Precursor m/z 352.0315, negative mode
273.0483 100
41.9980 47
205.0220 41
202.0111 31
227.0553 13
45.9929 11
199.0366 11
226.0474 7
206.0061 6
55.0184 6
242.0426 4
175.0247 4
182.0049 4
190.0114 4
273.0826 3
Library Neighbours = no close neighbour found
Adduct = [M+Cl]-
Candidate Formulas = C9H15Cl2F2N5O (-0.2 ppm), C11H21Cl2NO3S (+0.6 ppm), C18H11N3OS (-0.6 ppm), C12H10F3N3O4 (-0.8 ppm); 32 CHNOPSFCl formulas within 5 ppm
Formula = C12H10F3N3O4
Fragments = 273.0483 C11H8F3N2O3-, 45.9929 NO2-, 41.9980 CNO-
Smiles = C1(C)(C)NC(=O)N(c2ccc([N+](=O)[O-])c(C(F)(F)F)c2)C1=O
Name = nilutamide
Instrument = Orbitrap ID-X
Collision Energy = 60% (normalized)
